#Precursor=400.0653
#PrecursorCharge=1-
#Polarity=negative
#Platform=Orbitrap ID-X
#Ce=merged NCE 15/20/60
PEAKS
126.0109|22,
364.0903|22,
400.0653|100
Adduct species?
[M+Cl]-
Mass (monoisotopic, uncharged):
365.0965
Precursor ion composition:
C17H20Cl2N3O2S-
Which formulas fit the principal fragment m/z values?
364.0903 C17H19ClN3O2S-
Suggest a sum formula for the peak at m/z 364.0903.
C17H19ClN3O2S-
Precursor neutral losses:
ClH (hydrogen chloride) to 364.0903
Which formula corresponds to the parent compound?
C17H20ClN3O2S
Sum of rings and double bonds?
9
Functional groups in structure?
tertiary amine, urea, benzene ring, morpholine, thiophene, aryl chloride
Can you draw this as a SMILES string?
O=C(NCC(c1cccs1)N1CCOCC1)Nc1cccc(Cl)c1
